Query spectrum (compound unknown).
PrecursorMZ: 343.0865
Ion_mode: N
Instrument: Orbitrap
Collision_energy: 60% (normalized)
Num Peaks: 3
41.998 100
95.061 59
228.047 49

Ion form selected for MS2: [M+Cl]-. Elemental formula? C15H17FN2O4. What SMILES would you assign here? COC(CNC(=O)CN1C(=O)CCC1=O)c1cccc(F)c1.
